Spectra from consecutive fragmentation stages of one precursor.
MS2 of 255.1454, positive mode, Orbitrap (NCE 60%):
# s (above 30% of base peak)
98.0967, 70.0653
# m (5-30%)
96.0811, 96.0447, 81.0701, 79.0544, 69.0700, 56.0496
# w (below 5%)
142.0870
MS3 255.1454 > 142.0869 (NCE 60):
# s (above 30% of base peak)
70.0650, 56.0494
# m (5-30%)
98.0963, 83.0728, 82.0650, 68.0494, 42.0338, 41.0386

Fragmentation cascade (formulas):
C11H19N4O3+ -(C4H7N3O)-> C7H12NO2+
Fragmented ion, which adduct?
[M+H]+
Best-fit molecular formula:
C11H18N4O3
Connectivity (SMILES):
Cc1nc(CNC(=O)N2CCCC(C)(O)C2)no1
